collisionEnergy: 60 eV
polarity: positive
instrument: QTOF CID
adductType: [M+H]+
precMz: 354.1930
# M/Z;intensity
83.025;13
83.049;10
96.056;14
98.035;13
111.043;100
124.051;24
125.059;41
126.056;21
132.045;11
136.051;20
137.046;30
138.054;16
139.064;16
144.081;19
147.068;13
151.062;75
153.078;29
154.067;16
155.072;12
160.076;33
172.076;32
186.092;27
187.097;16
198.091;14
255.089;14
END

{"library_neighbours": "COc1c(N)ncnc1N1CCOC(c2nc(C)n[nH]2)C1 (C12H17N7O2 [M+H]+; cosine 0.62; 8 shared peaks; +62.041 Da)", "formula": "C19H23N5O2", "smiles": "COc1ccc2[nH]cc(C3CCN(c4ncnc(N)c4OC)CC3)c2c1"}
